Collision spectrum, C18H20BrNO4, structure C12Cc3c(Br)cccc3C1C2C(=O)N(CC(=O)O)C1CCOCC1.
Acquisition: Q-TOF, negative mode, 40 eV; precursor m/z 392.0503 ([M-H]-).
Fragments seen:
ABUNDANT:
78.9190 [Br-]
LESS ABUNDANT:
158.0819 [C7H12NO3-],268.1359 [C17H18NO2-],246.9760 [C12H8BrO-],264.0039 [C12H11BrNO-],204.9660 [C10H6Br-],206.9811 [C10H8Br-],232.9598 [C11H6BrO-]
LOW ABUNDANCE:
220.9590 [C10H6BrO-],124.0785 [C7H10NO-],348.0604 [C17H19BrNO2-]
